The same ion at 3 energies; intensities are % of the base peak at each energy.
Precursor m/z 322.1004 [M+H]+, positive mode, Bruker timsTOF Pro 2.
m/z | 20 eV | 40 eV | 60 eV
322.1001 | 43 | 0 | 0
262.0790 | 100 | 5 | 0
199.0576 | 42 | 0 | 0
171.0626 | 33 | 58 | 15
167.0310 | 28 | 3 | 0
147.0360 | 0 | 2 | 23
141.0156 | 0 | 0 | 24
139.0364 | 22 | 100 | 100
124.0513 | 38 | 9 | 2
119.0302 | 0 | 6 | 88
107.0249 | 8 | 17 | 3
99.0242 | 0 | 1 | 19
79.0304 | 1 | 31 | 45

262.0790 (C13H10F2N3O+) is most intense at low collision energy but is overtaken by 139.0364 (C8H5F2+) at high collision energy.
1. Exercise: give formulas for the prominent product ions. 262.0790 C13H10F2N3O+; 199.0576 C10H9F2O2+; 171.0626 C9H9F2O+; 167.0310 C9H5F2O+; 139.0364 C8H5F2+
2. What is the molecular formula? C15H13F2N3O3
3. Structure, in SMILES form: COC(=O)C(C)(NC(=O)c1cnccn1)c1cc(F)ccc1F
